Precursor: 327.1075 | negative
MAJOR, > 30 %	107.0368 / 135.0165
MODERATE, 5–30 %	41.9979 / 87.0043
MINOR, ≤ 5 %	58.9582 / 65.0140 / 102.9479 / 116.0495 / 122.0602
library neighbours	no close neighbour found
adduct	[M-H]-
formula	C14H15F3N4O2
diagnostic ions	41.9979 = cyanate
smiles	COc1cccc(NC(=O)NCCn2ccc(C(F)(F)F)n2)c1
instrument	Orbitrap ID-X
collision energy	60% (normalized)
